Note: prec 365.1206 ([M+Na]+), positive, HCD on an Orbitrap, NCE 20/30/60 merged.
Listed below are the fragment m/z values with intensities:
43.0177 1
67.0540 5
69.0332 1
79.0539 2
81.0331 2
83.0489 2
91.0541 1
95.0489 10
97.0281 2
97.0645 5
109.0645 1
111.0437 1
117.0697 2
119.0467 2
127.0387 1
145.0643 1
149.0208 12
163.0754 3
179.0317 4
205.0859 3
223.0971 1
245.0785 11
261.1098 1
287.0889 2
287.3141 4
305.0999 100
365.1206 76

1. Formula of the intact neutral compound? C16H22O8
2. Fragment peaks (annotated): 305.0999 C14H18NaO6+; 245.0785 C12H14NaO4+; 205.0859 C12H13O3+; 179.0317 C7H8NaO4+; 149.0208 C6H6NaO3+; 97.0645 C6H9O+; 95.0489 C6H7O+; 67.0540 C5H7+
3. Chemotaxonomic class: Carboxylic acids and derivatives / Tricarboxylic acids and derivatives
4. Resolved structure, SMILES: CC(=O)OC(C)C(C=CC(O)C(O)C1CC=CC(=O)O1)OC(C)=O
5. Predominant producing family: Lamiaceae
